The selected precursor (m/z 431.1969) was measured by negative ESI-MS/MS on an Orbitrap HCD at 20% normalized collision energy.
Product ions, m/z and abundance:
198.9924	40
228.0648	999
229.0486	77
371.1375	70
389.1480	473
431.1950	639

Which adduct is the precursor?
[M-H]-
Exact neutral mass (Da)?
432.2049
Which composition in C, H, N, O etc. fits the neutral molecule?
C26H28N2O4
Can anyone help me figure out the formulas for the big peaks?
389.1480 C23H21N2O4-; 371.1375 C23H19N2O3-; 229.0486 C13H9O4-; 228.0648 C13H10NO3-
How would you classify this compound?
Coumarins and derivatives
What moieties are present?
amide; benzene ring; indole
Can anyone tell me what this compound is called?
N-[2-(1H-indol-3-yl)ethyl]-3-[4-methyl-2-oxo-7-(propan-2-yloxy)-2H-chromen-6-yl]propanamide
Q: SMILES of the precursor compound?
Cc1cc(=O)oc2cc(OC(C)C)c(CCC(=O)NCCc3c[nH]c4ccccc34)cc12
